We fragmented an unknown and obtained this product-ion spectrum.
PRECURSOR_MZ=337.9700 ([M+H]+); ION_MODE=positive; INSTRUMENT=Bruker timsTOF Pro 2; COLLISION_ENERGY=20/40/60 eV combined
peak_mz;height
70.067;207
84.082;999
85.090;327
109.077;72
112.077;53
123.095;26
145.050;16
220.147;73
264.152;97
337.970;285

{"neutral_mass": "336.9620", "precursor_ion": "C10H13BrNO5S+", "fragments": "85.090 C5H11N+, 84.082 C5H10N+, 70.067 C4H8N+", "formula": "C10H12BrNO5S", "rdbe": "5", "groups": "carboxylic acid, sulfonamide, furan, aryl bromide", "smiles": "CCN(C1CC1)S(=O)(=O)c1cc(C(=O)O)oc1Br"}
